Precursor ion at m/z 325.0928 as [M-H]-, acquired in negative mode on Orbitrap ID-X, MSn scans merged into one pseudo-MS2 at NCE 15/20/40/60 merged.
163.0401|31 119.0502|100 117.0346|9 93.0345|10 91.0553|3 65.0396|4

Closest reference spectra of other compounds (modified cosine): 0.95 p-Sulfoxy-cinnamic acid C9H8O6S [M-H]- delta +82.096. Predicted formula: C15H18O8. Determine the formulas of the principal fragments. 163.0401 C9H7O3-, 119.0502 C8H7O-, 93.0345 C6H5O-. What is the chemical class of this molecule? Organooxygen compounds / Carbohydrates and carbohydrate conjugates. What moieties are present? carboxylic acid; alcohol; glycoside; benzene ring. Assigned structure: O=C(O)C=Cc1ccccc1OC1OC(CO)C(O)C(O)C1O. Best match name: Melilotoside.
